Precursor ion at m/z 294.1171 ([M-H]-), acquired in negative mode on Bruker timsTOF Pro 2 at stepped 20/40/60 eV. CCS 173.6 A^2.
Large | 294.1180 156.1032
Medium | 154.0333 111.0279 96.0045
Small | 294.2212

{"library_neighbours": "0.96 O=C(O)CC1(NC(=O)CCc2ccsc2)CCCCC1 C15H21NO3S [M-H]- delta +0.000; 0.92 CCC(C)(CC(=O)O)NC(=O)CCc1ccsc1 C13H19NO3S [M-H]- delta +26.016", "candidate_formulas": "C15H21NO3S (+0.5 ppm), C12H22FNO4S (-3.3 ppm), C8H18FN7O2S (+5.8 ppm), C15H18FNO4 (+8.1 ppm), C11H23ClN3O2P (+9.3 ppm); 23 CHNOPSFCl formulas within 10 ppm", "formula": "C15H21NO3S", "fragments": "156.1032 C8H14NO2-; 154.0333 C7H8NOS-; 111.0279 C6H7S-; 96.0045 C5H4S-", "smiles": "O=C(CCc1ccsc1)NC1CCCCCC1C(=O)O"}
